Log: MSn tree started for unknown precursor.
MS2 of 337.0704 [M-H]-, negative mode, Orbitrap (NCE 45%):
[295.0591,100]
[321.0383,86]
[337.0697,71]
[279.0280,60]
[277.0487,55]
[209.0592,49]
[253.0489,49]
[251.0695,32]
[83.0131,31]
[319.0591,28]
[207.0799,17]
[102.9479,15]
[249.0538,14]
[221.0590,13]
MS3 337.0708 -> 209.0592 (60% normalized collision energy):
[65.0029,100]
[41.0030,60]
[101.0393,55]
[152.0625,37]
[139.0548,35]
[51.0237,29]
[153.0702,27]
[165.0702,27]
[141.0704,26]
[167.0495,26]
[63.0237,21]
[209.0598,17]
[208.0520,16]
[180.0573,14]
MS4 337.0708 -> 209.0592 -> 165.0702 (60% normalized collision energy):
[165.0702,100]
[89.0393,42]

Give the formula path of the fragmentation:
C19H13O6- -(C5H4O4)-> C14H9O2- -(CO2)-> C13H9-
Q: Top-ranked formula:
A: C19H14O6
Q: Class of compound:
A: Neoflavonoids / Neoflavones
Q: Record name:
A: 6,8-diacetyl-5,7-dihydroxy-4-phenyl-2H-chromen-2-one
Q: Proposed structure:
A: O=c1cc(-c2ccccc2)c2c(O)c(C(C)=O)c(O)c(C(C)=O)c2o1
